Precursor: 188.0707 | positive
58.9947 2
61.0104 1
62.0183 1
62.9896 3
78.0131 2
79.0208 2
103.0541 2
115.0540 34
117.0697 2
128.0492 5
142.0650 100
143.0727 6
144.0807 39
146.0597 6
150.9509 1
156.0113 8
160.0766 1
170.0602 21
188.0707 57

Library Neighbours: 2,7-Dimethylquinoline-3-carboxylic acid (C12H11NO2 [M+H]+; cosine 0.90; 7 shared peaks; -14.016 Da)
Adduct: [M+H]+
Neutral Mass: 187.0633
Formula: C11H9NO2
Fragments: 170.0602 C11H8NO+, 144.0807 C10H10N+, 142.0650 C10H8N+
Name: 2-Methylquinoline-3-carboxylic acid
Smiles: c12ccccc1cc(C(=O)O)c(C)n2
Instrument: Orbitrap ID-X
Collision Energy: NCE 45
